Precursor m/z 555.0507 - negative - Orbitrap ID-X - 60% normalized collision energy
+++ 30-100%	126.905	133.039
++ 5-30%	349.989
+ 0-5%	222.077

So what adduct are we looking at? [M+HCOO]-. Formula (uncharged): C18H19IN6O4. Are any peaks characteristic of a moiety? 126.905 = iodide. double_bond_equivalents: 12. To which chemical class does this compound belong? Purine nucleosides. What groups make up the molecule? amide; alcohol; benzene ring; imidazole; pyrimidine. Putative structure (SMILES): CNC(=O)C1OC(n2cnc3c(NCc4cccc(I)c4)ncnc32)C(O)C1O. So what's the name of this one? Ib-meca.
